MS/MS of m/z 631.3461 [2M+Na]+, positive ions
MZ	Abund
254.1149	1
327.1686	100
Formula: C17H24N2O3
Rdbe: 7
Groups: amide, alcohol, benzene ring, piperidine
Smiles: O=C(c1cc(C)ccc1C)N1CCCC(O)(CC(=O)NC)C1
Name: 2-[1-(2,5-dimethylbenzoyl)-3-hydroxypiperidin-3-yl]-N-methylacetamide
Instrument: Bruker timsTOF Pro 2
Collision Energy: 40 eV
Ccs: 244.7
